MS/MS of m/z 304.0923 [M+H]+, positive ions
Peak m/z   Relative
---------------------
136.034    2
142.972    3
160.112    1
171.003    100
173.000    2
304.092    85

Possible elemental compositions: C11H17ClF3NO3 (+0.4 ppm), C17H18ClNS (+0.6 ppm), C7H16ClF2N7S (+1.9 ppm), C14H19ClFNOS (-3.2 ppm), C9H16F3N3O3S (-4.7 ppm); 22 CHNOPSFCl formulas within 5 ppm. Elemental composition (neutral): C17H18ClNS. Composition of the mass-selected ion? C17H19ClNS+. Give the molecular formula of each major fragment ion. 171.003 C8H8ClS+. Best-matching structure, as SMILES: Clc1ccc(SCCN2CCc3ccccc3C2)cc1. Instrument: Orbitrap ID-X. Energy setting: NCE 15%.
